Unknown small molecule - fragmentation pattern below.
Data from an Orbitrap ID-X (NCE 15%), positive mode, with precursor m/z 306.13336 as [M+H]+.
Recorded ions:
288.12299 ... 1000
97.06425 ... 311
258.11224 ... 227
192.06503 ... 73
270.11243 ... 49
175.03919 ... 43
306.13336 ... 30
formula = C16H19NO5
smiles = COc1cccc2cc(C(=O)NCC3(O)CCOCC3)oc12
